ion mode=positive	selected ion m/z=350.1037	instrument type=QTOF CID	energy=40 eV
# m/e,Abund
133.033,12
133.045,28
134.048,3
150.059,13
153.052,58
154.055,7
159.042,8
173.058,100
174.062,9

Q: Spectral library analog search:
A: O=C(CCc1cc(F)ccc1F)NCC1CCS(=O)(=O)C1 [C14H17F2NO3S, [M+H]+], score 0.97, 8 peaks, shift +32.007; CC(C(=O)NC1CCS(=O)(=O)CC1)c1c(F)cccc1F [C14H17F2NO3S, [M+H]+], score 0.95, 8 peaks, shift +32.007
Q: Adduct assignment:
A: [M+H]+
Q: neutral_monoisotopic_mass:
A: 349.0959
Q: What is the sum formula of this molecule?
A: C15H18F3NO3S
Q: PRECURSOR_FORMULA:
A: C15H19F3NO3S+
Q: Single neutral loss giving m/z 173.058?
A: C6H11NO3S
Q: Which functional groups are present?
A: amide; sulfone; benzene ring; trifluoromethyl
Q: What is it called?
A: N-(1,1-dioxo-1lambda6-thian-4-yl)-3-[3-(trifluoromethyl)phenyl]propanamide
Q: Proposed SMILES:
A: N(C(=O)CCc1cccc(C(F)(F)F)c1)C1CCS(=O)(=O)CC1
